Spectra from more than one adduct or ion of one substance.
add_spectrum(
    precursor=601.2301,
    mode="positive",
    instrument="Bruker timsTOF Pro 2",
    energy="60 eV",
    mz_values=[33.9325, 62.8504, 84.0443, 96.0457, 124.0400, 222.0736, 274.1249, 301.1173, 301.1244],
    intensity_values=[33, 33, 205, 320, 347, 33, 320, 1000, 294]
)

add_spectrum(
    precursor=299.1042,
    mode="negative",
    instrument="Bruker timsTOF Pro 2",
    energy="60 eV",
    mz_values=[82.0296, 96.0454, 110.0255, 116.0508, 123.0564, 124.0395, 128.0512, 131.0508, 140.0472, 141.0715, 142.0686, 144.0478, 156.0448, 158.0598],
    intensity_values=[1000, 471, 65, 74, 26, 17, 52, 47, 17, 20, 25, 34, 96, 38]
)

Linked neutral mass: 300.1114 from 601.2301 as [2M+H]+, 300.1115 from 299.1042 as [M-H]-
Q: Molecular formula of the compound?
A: C16H16N2O4
Q: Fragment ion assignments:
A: from the [M-H]- precursor, 156.0448 C10H6NO-; 116.0508 C8H6N-; 110.0255 C5H4NO2-; 96.0454 C5H6NO-; 82.0296 C4H4NO-
Q: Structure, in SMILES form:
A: Cc1nc(C)c(C(=O)N2Cc3ccccc3CC2C(=O)O)o1
